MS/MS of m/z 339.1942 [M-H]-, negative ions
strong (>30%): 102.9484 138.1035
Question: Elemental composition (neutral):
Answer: C18H24N6O
Question: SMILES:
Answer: Cc1cccc(Nc2nc(NC3CCCCC3N)ncc2C(N)=O)c1
Question: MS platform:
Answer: Orbitrap ID-X
Question: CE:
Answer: NCE 60
